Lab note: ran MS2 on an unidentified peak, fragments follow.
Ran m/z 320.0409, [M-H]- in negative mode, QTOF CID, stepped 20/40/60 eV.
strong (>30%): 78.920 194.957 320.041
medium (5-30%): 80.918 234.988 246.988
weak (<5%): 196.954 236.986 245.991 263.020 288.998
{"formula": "C14H16BrN3O", "smiles": "CNC(=O)C1CCCC1Nc1ccc(Br)cc1C#N", "name": "2-[(4-bromo-2-cyanophenyl)amino]-N-methylcyclopentane-1-carboxamide"}
